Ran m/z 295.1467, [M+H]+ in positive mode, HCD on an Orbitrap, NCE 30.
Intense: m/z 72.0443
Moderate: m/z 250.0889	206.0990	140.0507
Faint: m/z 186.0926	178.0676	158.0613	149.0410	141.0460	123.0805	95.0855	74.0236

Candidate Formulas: C13H24FO4P (-0.7 ppm), C12H20F2N2O4 (+1.1 ppm), C14H24ClFO3 (-1.3 ppm), C23H18 (-4.9 ppm), C8H22N8S2 (-5.0 ppm); 13 CHNOPSFCl formulas within 5 ppm
Formula: C12H20F2N2O4
Fragments: 250.0889 C10H14F2NO4+, 206.0990 C9H14F2NO2+, 178.0676 C7H10F2NO2+, 149.0410 C6H7F2O2+, 72.0443 C3H6NO+
Neutral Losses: C2H7N (dimethylamine or ethylamine) to 250.0889
Rdbe: 3
Smiles: CCOC(=O)C(F)(F)C1(O)CCN(C(=O)N(C)C)CC1
